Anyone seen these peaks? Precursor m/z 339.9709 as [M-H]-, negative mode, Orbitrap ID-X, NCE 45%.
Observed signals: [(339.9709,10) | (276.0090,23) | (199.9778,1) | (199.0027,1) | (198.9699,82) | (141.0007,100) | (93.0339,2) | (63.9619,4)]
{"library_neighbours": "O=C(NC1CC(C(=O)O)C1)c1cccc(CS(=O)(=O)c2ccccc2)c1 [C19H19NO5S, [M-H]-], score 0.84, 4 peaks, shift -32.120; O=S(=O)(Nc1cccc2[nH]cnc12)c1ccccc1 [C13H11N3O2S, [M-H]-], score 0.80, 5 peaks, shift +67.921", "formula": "C13H9Cl2N3O2S", "smiles": "Clc1cc2nc(NS(=O)(=O)c3ccccc3)[nH]c2cc1Cl"}
